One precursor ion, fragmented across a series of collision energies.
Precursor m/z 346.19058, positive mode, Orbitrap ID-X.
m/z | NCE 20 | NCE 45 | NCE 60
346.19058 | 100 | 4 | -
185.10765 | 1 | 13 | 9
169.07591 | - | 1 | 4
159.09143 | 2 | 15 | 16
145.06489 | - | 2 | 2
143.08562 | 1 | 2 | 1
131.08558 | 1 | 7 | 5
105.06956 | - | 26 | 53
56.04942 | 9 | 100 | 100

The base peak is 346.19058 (C22H24N3O+) when the collision energy is low and 56.04942 (C3H6N+) when it is high.
Q: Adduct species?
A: [M+H]+
Q: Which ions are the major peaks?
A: 185.10765 C12H13N2+, 159.09143 C10H11N2+, 105.06956 C8H9+, 56.04942 C3H6N+
Q: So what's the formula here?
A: C22H23N3O
Q: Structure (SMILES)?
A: Cc1cccc(CC(=O)N2CC(n3c(C4CC4)nc4ccccc43)C2)c1
